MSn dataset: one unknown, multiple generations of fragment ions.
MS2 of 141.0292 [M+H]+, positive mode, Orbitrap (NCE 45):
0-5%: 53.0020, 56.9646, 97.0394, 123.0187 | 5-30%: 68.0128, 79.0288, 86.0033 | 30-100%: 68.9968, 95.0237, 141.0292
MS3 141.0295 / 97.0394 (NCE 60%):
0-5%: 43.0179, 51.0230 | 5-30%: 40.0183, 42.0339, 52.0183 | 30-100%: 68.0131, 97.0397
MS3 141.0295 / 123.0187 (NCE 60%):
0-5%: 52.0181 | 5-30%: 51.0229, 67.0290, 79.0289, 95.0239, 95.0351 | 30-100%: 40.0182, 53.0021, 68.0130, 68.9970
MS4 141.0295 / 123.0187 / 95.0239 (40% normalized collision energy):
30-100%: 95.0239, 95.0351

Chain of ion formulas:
C5H5N2O3+, minus CO2 gives C4H5N2O+
C5H5N2O3+, minus H2O gives C5H3N2O2+, minus CO gives C4H3N2O+
1. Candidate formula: C5H4N2O3
2. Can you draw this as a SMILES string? O=c1cn[nH]cc1C(=O)O
3. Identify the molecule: 5-hydroxypyridazine-4-carboxylic acid
